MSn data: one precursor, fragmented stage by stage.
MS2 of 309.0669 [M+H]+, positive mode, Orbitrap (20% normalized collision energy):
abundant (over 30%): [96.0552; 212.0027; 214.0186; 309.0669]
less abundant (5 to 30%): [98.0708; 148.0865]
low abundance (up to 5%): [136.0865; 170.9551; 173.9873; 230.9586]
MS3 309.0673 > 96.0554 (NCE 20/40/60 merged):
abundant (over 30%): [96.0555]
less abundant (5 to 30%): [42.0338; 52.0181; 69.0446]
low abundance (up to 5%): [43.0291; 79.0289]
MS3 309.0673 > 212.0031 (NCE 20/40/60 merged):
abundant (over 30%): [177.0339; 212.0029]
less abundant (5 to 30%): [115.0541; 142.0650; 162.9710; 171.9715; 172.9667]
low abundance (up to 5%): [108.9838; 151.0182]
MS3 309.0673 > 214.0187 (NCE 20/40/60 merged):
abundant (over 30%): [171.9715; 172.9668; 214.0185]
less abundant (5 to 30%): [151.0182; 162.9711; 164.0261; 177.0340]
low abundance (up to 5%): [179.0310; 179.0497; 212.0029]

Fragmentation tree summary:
C14H15Cl2N4+ -(C10H9Cl2N)-> C4H6N3+
C14H15Cl2N4+ -(C4H7N3)-> C10H8Cl2N+
C14H15Cl2N4+ -(C4H5N3)-> C10H10Cl2N+
FORMULA: C14H14Cl2N4
SMILES: Clc1ccc(N2CCC(Nc3cnccn3)C2)cc1Cl
